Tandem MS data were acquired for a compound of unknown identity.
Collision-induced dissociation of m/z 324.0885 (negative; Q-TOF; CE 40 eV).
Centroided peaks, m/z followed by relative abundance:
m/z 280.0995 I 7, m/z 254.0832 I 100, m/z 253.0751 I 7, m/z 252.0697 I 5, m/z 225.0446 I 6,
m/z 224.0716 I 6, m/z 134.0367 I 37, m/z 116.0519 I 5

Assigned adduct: [M-H]-. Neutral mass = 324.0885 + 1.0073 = 325.0958 Da.
59 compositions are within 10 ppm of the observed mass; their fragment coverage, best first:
C9H17FN5O5P +2.0 ppm, 100%
C18H15NO5 +2.3 ppm, 100%
C16H17F2NO2S +3.0 ppm, 100%
C16H12FN5O2 -5.3 ppm, 100%
C12H16N5O4P +5.5 ppm, 100%
Candidate C18H15NO5 preferred (+2.3 ppm, RDBE 12); candidates such as C16H12FN5O2 achieve the same coverage only with more heteroatom kinds.
Sub-formulas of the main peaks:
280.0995 C17H14NO3-, loss of carbon dioxide (CO2)
254.0832 C15H12NO3-, loss of C3H2O2
253.0751 C15H11NO3-, loss of C3H3O2
225.0446 C13H7NO3-, loss of C5H7O2
224.0716 C14H10NO2-, loss of C4H4O3
134.0367 C8H6O2-, loss of C10H8NO3
116.0519 C8H6N-, loss of C10H8O5
Fragment-to-structure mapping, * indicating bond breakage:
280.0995 *c1ccc2c(c1)CCN2C(=O)c1ccc2c(c1)OCCO2
134.0367 *c1ccc2c(c1)OCCO2
116.0519 *c1ccc2c(c1)CCN2*
Compound: 1-(2,3-dihydro-1,4-benzodioxine-6-carbonyl)-2,3-dihydro-1H-indole-5-carboxylic acid. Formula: C18H15NO5. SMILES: O=C(O)c1ccc2c(c1)CCN2C(=O)c1ccc2c(c1)OCCO2.
